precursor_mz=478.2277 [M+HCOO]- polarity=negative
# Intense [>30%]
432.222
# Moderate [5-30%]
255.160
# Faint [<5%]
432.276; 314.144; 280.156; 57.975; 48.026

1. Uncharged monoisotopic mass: 433.2300
2. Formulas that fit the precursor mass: C13H31F3N9O2P (+1.0 ppm), C25H31N5S (-1.2 ppm), C26H37Cl2N (-1.9 ppm), C14H36FN7O3S2 (-2.3 ppm), C27H32ClN3 (+2.4 ppm); 44 CHNOPSFCl formulas within 5 ppm
3. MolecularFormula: C25H31N5S
4. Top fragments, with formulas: 432.222 C25H30N5S-, 314.144 C16H20N5S-, 255.160 C15H19N4-
5. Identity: 3-[4-METHYL-2-(4-METHYLPIPERAZIN-1-YL)QUINOLIN-6-YL]-1-[2-(3-METHYLPHENYL)ETHYL]THIOUREA
6. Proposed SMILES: Cc1cccc(CCNC(=S)Nc2ccc3nc(N4CCN(C)CC4)cc(C)c3c2)c1
7. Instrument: Orbitrap ID-X
8. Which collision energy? NCE 20%
